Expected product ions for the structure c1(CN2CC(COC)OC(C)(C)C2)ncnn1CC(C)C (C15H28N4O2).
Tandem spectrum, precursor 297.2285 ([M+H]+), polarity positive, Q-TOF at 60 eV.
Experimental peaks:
strong (>30%): 84.081 [C5H10N+] 85.089 [C5H11N+] 98.097 [C6H12N+] 172.134 [C9H18NO2+]
medium (5-30%): 70.066 [C4H8N+] 82.065 [C5H8N+] 84.045 [C4H6NO+] 86.097 [C5H12N+] 87.045 [C4H7O2+] 88.076 [C4H10NO+] 96.081 [C6H10N+] 108.082 [C7H10N+] 110.097 [C7H12N+] 112.077 [C6H10NO+] 112.113 [C7H14N+] 114.093 [C6H12NO+] 122.097 [C8H12N+] 127.100 140.108 [C8H14NO+] 144.138 [C8H18NO+]
